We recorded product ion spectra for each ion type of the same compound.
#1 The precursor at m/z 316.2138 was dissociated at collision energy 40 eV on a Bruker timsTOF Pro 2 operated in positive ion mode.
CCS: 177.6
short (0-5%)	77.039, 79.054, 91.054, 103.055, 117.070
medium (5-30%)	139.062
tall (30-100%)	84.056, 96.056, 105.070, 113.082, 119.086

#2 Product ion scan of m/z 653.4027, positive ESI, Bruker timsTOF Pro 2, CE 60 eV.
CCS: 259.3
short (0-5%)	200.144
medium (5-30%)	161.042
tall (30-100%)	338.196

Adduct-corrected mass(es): 315.2065 from 316.2138 as [M+H]+, 315.2067 from 653.4027 as [2M+Na]+.
Question: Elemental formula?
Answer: C17H25N5O
Question: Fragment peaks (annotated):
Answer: from the [M+H]+ precursor, 139.062 C5H7N4O+; 113.082 C4H9N4+; 105.070 C8H9+; 96.056 C4H6N3+; 84.056 C3H6N3+
Question: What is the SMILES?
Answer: Cc1ccccc1C(NC(=O)NCc1ncnn1C)C(C)(C)C
